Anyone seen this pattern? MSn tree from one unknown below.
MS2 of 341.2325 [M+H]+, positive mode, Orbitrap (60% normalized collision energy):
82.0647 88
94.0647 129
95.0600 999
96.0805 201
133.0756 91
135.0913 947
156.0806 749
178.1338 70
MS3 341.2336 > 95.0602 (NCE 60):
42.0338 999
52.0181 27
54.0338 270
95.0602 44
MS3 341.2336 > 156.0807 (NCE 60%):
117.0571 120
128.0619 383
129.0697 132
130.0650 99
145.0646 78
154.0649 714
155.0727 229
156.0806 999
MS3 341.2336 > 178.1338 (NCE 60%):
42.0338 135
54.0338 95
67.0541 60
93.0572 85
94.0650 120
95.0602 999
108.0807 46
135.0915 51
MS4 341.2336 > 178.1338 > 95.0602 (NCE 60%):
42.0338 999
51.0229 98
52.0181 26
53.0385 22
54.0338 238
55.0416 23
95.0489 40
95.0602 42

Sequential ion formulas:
C20H29N4O+ -(C15H22N2O)-> C5H7N2+
C20H29N4O+ -(C9H19N3O)-> C11H10N+
C20H29N4O+ -(C10H13NO)-> C10H16N3+ -(C5H9N)-> C5H7N2+
Which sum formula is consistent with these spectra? C20H28N4O. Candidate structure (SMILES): CC(C)c1ccccc1NC(=O)CN1CCC(Cc2cnn(C)c2)C1.
